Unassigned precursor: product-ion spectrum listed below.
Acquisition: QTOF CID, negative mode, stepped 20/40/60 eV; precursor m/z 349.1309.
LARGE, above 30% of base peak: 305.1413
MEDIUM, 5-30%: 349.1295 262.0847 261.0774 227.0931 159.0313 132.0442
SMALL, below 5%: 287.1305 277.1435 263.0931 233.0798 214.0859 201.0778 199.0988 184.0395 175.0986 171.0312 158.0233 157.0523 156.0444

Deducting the [M-H]- adduct from the precursor gives 349.1309 + 1.0073 = 350.1382 Da.
Accurate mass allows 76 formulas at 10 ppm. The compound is C19H18N4O3 (+0.8 ppm, 13 rings plus double bonds).
Given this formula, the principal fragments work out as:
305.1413 C18H17N4O-, loss of carbon dioxide (CO2)
261.0774 C15H9N4O-, loss of C4H8O2
227.0931 C12H11N4O-, loss of C7H6O2
199.0988 C11H11N4-, loss of C8H6O3
175.0986 C9H11N4-, loss of C10H6O3
159.0313 C7H3N4O-, loss of C12H14O2
132.0442 C8H6NO-, loss of C11H11N3O2
Product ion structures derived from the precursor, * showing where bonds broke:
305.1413 *c1ccccc1CC(*)C(=O)Nc1cnc2c(cnn2C(C)C)c1
227.0931 *CC(*)C(=O)Nc1cnc2c(cnn2C(C)C)c1
175.0986 *Nc1cnc2c(cnn2C(C)C)c1
159.0313 *C(=O)Nc1cnc2c(cnn2*)c1
The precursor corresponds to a C19H18N4O3 species with structure CC(C)n1ncc2cc(NC(=O)C3Cc4ccccc4C(=O)O3)cnc21.
